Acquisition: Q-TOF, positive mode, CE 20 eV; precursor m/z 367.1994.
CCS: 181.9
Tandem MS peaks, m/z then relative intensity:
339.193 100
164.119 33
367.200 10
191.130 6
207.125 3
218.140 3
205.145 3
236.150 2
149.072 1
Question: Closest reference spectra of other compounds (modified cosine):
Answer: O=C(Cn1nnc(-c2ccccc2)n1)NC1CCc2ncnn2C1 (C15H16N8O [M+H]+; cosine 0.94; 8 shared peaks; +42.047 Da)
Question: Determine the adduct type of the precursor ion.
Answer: [M+H]+
Question: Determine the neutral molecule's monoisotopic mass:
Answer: 366.1917
Question: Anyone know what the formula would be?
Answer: C18H22N8O
Question: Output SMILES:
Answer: CC(C)c1nc2n(n1)CC(NC(=O)Cn1nnc(-c3ccccc3)n1)CC2
